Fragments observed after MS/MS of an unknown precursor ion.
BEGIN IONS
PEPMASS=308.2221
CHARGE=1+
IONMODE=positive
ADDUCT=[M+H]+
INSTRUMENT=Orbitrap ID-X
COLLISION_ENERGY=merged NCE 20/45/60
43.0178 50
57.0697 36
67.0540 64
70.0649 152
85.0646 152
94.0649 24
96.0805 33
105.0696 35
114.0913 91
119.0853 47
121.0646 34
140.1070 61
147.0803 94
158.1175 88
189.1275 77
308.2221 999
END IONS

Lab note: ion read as [M+H]+, so M = 308.2221 - 1.0073 = 307.2148 Da.
My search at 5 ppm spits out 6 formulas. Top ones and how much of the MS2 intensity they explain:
C18H29NO3 +0.3 ppm, 100%
C11H29N7OS -2.0 ppm, 62%
C12H30N5O2P +3.6 ppm, 78%
C18H29NO3 is favoured by the fragmentation data (+0.3 ppm; RDBE 5).
Fragment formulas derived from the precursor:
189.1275 C13H17O+, loss of C5H13NO2
158.1175 C8H16NO2+, loss of C10H14O
147.0803 C10H11O+, loss of C8H19NO2
114.0913 C6H12NO+, loss of C12H18O2
85.0646 C5H9O+, loss of C13H21NO2
70.0649 C4H8N+, loss of C14H22O3
67.0540 C5H7+, loss of C13H23NO3
Answer: C18H29NO3, Cc1ccc(C(C)C)c(OCC(O)CNCC2CCCO2)c1
